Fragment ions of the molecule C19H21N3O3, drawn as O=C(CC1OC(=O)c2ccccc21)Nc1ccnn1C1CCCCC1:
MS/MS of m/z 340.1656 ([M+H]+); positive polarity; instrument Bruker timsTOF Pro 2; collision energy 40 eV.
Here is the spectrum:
++, 5 to 30%	175.040
+++, over 30%	84.056, 110.035, 131.050, 133.029, 157.029, 198.067, 240.078
Ion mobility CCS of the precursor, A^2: 178.2
